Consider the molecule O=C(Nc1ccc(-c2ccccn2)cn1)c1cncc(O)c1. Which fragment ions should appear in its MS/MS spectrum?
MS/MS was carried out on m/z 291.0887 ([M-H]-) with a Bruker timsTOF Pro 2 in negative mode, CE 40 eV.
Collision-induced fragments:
HIGH [over 30%]: m/z 94.030 170.072 248.083
MID [5 to 30%]: m/z 119.025 143.061 147.020 171.057 196.052 247.074 273.079 289.073 291.089
LOW [up to 5%]: m/z 102.034 168.057 220.089
